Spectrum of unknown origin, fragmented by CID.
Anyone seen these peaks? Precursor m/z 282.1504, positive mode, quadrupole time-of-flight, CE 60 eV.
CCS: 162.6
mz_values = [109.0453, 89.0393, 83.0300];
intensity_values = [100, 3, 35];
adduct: [M+H]+
neutral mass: 281.1427
diagnostic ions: 109.0453 = fluorobenzyl
formula: C15H20FNO3
smiles: COC(=O)CN(Cc1cccc(F)c1)CC1CCCO1
